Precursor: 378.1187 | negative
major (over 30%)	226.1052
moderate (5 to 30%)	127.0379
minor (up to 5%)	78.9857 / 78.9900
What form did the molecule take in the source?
[M+HCOO]-
Formulas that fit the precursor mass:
C9H23N3O8S (-0.3 ppm), C12H20ClN5O4 (+0.3 ppm), C9H22F2N5O2PS (+1.5 ppm), C15H21F2NO3S (-1.6 ppm); 64 CHNOPSFCl formulas within 10 ppm
Candidate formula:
C15H21F2NO3S
Precursor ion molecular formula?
C16H22F2NO5S-
Inferred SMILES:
CC(C)(C)N(CCS(C)(=O)=O)C(=O)Cc1ccc(F)c(F)c1
Instrument:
Bruker timsTOF Pro 2
Energy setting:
20 eV
Collision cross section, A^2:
183.1
